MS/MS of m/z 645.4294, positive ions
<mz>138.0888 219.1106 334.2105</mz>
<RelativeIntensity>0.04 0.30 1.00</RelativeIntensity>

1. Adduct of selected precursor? [2M+Na]+
2. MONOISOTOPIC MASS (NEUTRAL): 311.2209
3. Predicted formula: C16H29N3O3
4. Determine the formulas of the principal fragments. 334.2105 C16H29N3NaO3+, 219.1106 C10H16N2NaO2+, 138.0888 C6H13NNaO+
5. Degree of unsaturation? 4
6. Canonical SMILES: CN(C)C(=O)C1(CNC(=O)NC2(CO)CCCC2)CCCC1
7. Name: 1-[({[1-(hydroxymethyl)cyclopentyl]carbamoyl}amino)methyl]-N,N-dimethylcyclopentane-1-carboxamide
8. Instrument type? Bruker timsTOF Pro 2
9. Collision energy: stepped 20/40/60 eV
10. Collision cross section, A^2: 248.8
